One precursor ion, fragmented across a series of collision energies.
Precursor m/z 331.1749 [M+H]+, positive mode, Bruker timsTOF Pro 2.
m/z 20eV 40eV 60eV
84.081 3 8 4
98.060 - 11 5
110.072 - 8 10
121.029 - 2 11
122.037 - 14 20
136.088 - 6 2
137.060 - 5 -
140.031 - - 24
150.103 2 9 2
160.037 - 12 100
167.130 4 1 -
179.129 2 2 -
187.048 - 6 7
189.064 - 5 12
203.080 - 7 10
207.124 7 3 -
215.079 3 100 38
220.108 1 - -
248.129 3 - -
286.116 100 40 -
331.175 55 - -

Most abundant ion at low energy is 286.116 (C13H15F3N3O+); at high energy it is 160.037 (C7H5F3N+).
Q: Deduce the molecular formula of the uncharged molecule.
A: C15H21F3N4O
Q: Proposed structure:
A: C(CN(C)C)N1CCN(c2cc(C(F)(F)F)cc(C)n2)CC1=O
